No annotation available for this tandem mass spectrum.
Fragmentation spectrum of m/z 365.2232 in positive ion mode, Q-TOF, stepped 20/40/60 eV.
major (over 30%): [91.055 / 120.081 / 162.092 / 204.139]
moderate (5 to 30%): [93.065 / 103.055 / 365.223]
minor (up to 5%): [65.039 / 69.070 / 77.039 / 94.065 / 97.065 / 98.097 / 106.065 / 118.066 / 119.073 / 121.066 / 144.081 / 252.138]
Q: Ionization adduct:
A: [M+H]+
Q: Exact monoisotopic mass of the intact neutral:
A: 364.2151
Q: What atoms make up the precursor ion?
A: C23H29N2O2+
Q: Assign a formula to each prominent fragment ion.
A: 204.139 C13H18NO+, 162.092 C10H12NO+, 144.081 C10H10N+, 120.081 C8H10N+, 103.055 C8H7+, 97.065 C6H9O+, 91.055 C7H7+, 77.039 C6H5+
Q: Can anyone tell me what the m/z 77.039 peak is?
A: C6H5+
Q: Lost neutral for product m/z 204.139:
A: C10H11NO
Q: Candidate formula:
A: C23H28N2O2
Q: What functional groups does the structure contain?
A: amide, benzene ring
Q: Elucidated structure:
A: c1ccc(NC(C)=O)cc1C(C)N(Cc1ccccc1)C(=O)C1CCCC1
